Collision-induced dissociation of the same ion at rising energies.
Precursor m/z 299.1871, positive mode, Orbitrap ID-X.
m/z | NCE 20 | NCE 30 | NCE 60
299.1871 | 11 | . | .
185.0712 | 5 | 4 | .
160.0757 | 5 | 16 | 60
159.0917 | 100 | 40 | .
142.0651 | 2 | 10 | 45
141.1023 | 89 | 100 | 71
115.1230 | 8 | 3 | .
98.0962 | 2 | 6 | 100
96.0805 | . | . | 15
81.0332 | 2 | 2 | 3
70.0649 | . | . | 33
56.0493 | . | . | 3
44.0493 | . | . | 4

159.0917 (C10H11N2+) is most intense at low collision energy but is overtaken by 98.0962 (C6H12N+) at high collision energy.
Adduct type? [M+H]+
Fragment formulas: 159.0917 C10H11N2+, 142.0651 C10H8N+, 141.1023 C7H13N2O+, 98.0962 C6H12N+, 96.0805 C6H10N+, 70.0649 C4H8N+
State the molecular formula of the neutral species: C17H22N4O
What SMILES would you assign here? n1cccc2cccc(CNC(=O)NCC3CCCN3C)c12
